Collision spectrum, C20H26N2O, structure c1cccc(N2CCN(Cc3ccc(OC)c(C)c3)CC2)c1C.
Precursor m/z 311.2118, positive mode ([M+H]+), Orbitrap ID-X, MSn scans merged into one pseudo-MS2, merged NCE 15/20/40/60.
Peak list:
135.0802 | 100; 91.0541 | 68; 65.0385 | 17; 120.0569 | 11; 92.0619 | 11; 311.2120 | 10; 79.0541 | 6; 105.0697 | 3; 95.0491 | 3; 119.0490 | 3; 175.1229 | 2; 77.0385 | 2; 103.0541 | 2; 63.0229 | 2
